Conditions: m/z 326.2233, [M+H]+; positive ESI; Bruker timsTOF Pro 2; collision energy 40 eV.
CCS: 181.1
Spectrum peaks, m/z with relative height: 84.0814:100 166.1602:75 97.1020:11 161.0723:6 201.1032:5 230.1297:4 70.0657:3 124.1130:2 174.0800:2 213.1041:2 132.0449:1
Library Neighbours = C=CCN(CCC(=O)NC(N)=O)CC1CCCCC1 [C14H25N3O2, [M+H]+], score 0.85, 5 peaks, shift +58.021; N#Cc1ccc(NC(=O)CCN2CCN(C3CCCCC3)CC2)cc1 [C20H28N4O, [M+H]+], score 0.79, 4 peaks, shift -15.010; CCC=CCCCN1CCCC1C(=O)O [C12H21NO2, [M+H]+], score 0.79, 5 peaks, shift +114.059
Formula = C20H27N3O
Smiles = n1c(CN(CC2CCCCC2)C2CC2)n(C)c(=O)c2ccccc12
